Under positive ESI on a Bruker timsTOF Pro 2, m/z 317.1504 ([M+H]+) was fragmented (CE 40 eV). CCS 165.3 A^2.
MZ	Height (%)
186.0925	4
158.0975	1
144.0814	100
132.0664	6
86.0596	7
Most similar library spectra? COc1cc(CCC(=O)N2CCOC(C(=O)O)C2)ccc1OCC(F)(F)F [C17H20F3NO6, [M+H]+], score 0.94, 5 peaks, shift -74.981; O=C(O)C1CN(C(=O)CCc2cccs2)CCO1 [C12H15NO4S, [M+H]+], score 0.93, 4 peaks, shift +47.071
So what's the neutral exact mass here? 316.1423
Formula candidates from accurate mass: C17H20N2O4 (+2.6 ppm), C15H25O5P (-2.6 ppm), C10H17FN8O3 (+7.5 ppm), C16H23F2O2P (+8.7 ppm); 45 CHNOPSFCl formulas within 10 ppm
Which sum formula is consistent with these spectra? C17H20N2O4
Resolved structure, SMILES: Cc1ccc2[nH]cc(CCC(=O)N3CCOC(C(=O)O)C3)c2c1
What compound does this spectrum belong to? 4-[3-(5-methyl-1H-indol-3-yl)propanoyl]morpholine-2-carboxylic acid
